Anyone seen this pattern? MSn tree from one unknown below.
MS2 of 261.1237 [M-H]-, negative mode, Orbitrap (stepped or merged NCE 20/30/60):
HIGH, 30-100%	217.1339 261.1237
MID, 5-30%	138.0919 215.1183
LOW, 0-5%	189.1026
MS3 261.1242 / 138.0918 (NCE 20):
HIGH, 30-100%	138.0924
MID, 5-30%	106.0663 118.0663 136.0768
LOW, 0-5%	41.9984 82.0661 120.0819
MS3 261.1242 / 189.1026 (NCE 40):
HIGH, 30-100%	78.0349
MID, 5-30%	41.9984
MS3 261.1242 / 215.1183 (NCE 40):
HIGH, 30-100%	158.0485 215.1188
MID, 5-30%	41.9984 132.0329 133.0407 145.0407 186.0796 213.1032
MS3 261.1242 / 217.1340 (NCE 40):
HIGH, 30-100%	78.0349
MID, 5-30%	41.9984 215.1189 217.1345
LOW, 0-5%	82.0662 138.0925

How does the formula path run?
C14H17N2O3-, minus C6H5NO2 gives C8H12NO-
C14H17N2O3-, minus C3H4O2 gives C11H13N2O-
C14H17N2O3-, minus CH2O2 gives C13H15N2O-
C14H17N2O3-, minus CO2 gives C13H17N2O-
formula: C14H18N2O3
smiles: O=C(O)CCC1CCCN(C(=O)c2cccnc2)C1
